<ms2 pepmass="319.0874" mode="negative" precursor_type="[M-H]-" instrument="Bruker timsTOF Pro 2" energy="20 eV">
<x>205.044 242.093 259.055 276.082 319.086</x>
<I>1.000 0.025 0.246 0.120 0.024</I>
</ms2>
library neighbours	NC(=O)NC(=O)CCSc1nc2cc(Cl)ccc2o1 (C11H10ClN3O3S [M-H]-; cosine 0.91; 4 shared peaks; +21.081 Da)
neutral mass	320.0943
candidate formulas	C14H22ClO4P (+0.8 ppm), C14H16N4O3S (+1.1 ppm), C13H19Cl2FN4 (-7.5 ppm); 72 CHNOPSFCl formulas within 10 ppm
formula	C14H16N4O3S
smiles	COc1cccc(-n2ccnc2SCCC(=O)NC(N)=O)c1
